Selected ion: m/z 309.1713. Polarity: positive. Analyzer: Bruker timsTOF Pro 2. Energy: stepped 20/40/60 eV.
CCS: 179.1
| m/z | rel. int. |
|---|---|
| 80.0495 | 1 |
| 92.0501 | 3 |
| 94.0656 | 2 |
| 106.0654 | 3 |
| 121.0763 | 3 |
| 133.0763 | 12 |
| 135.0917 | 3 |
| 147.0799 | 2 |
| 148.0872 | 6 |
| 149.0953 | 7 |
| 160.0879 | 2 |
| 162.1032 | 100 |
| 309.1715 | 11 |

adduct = [M+H]+
formula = C18H20N4O
smiles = Cc1ncc2c(n1)CN(CC(=O)N1CCc3ccccc31)CC2
